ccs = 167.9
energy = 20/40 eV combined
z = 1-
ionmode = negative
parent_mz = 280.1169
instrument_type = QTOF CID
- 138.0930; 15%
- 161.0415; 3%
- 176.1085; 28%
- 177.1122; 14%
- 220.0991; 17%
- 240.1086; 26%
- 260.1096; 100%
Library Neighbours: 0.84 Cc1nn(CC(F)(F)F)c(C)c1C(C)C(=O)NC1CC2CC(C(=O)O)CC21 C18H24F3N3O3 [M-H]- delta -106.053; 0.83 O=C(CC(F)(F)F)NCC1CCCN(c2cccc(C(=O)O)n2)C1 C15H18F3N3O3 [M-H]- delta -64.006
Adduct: [M-H]-
Formula: C12H18F3NO3
Smiles: CC(C(=O)N1CCCC(CCC(=O)O)C1)C(F)(F)F
Name: 3-[1-(3,3,3-trifluoro-2-methylpropanoyl)piperidin-3-yl]propanoic acid
